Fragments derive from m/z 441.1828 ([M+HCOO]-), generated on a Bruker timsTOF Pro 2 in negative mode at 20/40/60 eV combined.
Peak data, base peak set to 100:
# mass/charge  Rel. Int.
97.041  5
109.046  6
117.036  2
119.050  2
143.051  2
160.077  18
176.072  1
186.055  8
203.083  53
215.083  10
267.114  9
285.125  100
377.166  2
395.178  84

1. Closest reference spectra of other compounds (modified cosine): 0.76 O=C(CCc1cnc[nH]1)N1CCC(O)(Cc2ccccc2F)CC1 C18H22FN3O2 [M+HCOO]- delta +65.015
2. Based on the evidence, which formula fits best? C23H25FN2O3
3. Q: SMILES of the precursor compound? CC(NC(=O)N1CCC(O)(Cc2ccc(F)cc2)CC1)c1cc2ccccc2o1
